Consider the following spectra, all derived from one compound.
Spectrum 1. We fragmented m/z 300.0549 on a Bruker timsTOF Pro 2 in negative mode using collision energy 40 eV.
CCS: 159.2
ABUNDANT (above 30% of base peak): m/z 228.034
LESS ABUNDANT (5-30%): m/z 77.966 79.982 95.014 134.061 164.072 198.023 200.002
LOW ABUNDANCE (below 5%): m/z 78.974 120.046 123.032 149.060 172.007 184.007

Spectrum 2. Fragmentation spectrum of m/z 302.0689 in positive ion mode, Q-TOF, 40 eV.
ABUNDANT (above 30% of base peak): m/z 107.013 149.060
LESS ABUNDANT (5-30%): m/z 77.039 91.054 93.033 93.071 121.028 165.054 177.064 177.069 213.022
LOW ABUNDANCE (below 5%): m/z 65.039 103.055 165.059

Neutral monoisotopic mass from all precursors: 301.0622 from 300.0549 as [M-H]-; 301.0616 from 302.0689 as [M+H]+.
Question: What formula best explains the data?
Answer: C12H15NO6S
Question: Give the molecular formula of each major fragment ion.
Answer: from the [M-H]- precursor, 228.034 C9H10NO4S-; 200.002 C7H6NO4S-; 198.023 C8H8NO3S-; 79.982 H2NO2S-; 77.966 NO2S-
Question: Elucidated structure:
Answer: O=C(O)CCNS(=O)(=O)c1ccc2c(c1)OCCCO2
